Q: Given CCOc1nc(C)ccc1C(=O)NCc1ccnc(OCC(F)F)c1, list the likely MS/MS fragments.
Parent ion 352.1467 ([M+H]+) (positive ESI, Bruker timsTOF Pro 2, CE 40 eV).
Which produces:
mass | Rel. Int. | label
136.040 | 100 | 
164.071 | 41 | C9H10NO2+
123.056 | 23 | C6H7N2O+
241.085 | 23 | 
188.076 | 17 | C8H10F2N2O+
189.083 | 13 | C8H11F2N2O+
269.116 | 9 | 
187.069 | 5 | C8H9F2N2O+
172.057 | 5 | C8H8F2NO+
352.146 | 5 | C17H20F2N3O3+
108.045 | 5 | C6H6NO+
213.089 | 4 | 
